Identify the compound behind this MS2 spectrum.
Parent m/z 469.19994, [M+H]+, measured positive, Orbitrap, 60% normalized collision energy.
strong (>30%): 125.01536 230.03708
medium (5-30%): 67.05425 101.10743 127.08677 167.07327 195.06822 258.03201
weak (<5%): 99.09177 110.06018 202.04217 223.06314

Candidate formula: C25H29ClN4O3. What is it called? 1-(1-{4-[(4-CHLOROPHENYL)METHYL]-4H-FURO[3,2-B]PYRROLE-5-CARBONYL}PIPERIDINE-4-CARBONYL)-4-METHYLPIPERAZINE. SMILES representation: n1(Cc2ccc(Cl)cc2)c(C(=O)N2CCC(C(=O)N3CCN(C)CC3)CC2)cc2occc21.
